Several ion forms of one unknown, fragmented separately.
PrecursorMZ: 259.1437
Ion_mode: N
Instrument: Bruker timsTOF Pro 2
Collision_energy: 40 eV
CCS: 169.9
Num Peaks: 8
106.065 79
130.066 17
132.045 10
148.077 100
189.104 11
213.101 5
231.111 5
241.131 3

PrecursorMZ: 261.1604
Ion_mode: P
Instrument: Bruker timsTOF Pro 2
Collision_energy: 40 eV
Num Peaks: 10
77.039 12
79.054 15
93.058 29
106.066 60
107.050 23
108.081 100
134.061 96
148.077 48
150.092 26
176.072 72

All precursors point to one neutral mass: 260.1510 from 259.1437 as [M-H]-; 260.1531 from 261.1604 as [M+H]+.
Give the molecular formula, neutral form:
C15H20N2O2
Can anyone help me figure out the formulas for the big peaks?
from the [M+H]+ precursor, 176.072 C10H10NO2+, 148.077 C9H10NO+, 134.061 C8H8NO+, 108.081 C7H10N+, 106.066 C7H8N+
Structural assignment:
CC(=O)Nc1cccc(C(=O)NC2(C)CCC2)c1C
Which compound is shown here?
3-acetamido-2-methyl-N-(1-methylcyclobutyl)benzamide
